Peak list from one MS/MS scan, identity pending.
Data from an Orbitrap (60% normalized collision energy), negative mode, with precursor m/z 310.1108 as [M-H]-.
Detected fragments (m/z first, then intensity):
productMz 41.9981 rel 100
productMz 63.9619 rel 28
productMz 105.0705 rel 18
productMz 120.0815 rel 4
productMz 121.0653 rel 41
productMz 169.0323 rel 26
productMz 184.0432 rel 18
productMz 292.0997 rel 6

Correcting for [M-H]-, the parent compound comes out at 310.1108 + 1.0073 = 311.1181 Da.
A 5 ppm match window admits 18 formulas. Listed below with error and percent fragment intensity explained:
C9H22N5O3PS -0.1 ppm, 100%
C10H22ClN5O2S -0.6 ppm, 100%
C8H18FN7O3S +1.6 ppm, 100%
C15H21NO4S -3.4 ppm, 100%
Tie-break: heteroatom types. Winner C15H21NO4S (-3.4 ppm, RDBE 6); runner-up C9H22N5O3PS needs more element kinds.
Explaining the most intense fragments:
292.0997 C15H18NO3S-, loss of water (H2O)
184.0432 C8H10NO2S-, loss of C7H10O2
169.0323 C8H9O2S-, loss of C7H11NO2
105.0705 C8H9-, loss of C7H11NO4S
63.9619 O2S-, loss of C15H20NO2
41.9981 CNO-, loss of C14H20O3S; cyanate
Compound: N(C(=O)C1CCOC(C)C1)S(=O)(=O)c1ccc(C)cc1C; Formula: C15H21NO4S
